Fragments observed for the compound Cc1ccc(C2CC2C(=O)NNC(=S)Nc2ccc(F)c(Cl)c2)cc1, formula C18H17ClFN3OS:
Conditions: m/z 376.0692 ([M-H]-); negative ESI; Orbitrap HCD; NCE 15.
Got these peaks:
MEDIUM [5 to 30%]: m/z 168.9966; 231.0582; 376.0674 [C18H16ClFN3OS-]
STRONG [over 30%]: m/z 189.1019 [C11H13N2O-]; 342.0798
